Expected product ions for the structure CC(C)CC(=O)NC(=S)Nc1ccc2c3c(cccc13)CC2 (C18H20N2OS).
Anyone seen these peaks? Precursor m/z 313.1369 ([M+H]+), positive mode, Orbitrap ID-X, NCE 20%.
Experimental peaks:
85.0646 2
102.0911 61
170.0963 22
212.0527 5
229.0794 100
313.1367 13
